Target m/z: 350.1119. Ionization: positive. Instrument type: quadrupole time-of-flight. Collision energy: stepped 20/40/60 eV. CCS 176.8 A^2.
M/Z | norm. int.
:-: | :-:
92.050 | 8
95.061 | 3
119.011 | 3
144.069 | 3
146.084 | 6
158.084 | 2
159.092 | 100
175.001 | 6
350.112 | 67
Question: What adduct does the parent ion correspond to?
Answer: [M+H]+
Question: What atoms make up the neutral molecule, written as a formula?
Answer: C17H14F3N3O2
Question: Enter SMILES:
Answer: Cc1cccn2cc(CCNC(=O)c3cc(F)c(F)c(O)c3F)nc12
